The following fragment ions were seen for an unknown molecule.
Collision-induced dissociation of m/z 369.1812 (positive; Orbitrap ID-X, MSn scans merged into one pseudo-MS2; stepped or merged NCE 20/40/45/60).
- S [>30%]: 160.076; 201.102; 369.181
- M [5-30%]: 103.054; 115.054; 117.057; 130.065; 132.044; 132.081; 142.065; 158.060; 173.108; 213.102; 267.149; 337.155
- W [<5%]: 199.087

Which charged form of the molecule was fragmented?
[M+H]+
What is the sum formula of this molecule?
C21H24N2O4
Moieties:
ester, lactam, methoxy, tertiary amine, benzene ring, piperidine, pyrrolidine
What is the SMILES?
COC(=O)C1=COC(C)C2CN3CCC4(C(=O)Nc5ccccc54)C3CC12
What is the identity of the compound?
Uncarine A
